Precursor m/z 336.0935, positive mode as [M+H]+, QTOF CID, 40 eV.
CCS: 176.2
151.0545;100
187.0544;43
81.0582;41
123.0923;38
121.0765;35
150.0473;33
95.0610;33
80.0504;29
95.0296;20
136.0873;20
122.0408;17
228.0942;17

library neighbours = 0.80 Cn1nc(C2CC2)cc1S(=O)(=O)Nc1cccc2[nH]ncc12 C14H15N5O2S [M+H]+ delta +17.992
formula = C14H14FN5O2S
precursor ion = C14H15FN5O2S+
fragments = 187.0544 C7H11N2O2S+; 150.0473 C7H5FN3+; 121.0765 C7H9N2+
smiles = Cn1nc(C2CC2)cc1S(=O)(=O)Nc1n[nH]c2cccc(F)c12
